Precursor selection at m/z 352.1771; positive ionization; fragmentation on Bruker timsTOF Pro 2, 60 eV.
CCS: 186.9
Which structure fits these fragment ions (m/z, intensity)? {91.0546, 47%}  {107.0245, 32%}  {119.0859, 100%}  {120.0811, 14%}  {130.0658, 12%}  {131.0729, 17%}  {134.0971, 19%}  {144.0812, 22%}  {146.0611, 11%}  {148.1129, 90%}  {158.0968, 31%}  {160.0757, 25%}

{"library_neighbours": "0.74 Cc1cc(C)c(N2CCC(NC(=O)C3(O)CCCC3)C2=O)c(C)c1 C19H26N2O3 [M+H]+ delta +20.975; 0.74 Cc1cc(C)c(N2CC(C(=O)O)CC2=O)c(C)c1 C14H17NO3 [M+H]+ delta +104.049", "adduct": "[M+H]+", "neutral_mass": "351.1695", "formula": "C19H21N5O2", "smiles": "C1(Nc2ncnc3onc(C)c23)CCN(c2c(C)cc(C)cc2C)C1=O"}
